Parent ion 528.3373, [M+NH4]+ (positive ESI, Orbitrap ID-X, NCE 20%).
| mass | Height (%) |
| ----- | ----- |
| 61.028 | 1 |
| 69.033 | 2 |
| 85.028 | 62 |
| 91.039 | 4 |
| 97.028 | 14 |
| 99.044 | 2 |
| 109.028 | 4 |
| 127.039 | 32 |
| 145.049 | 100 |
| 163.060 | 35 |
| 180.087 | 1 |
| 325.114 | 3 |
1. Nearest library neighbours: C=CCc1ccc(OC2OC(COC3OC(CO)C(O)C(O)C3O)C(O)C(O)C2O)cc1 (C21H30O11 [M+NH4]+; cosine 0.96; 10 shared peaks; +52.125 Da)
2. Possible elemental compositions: C29H48ClO3P (+1.0 ppm), C24H46O11 (-1.1 ppm), C34H39FN2O (-2.3 ppm), C24H48FN2O4PS (-4.3 ppm); 66 CHNOPSFCl formulas within 5 ppm
3. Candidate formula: C24H46O11
4. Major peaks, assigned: 163.060 C6H11O5+, 145.049 C6H9O4+, 85.028 C4H5O2+
5. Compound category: Fatty Acyls / Fatty acyl glycosides
6. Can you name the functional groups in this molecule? alcohol; glycoside; long alkyl chain
7. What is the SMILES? CCCCCCCCCCCCOC1OC(CO)C(OC2OC(CO)C(O)C(O)C2O)C(O)C1O
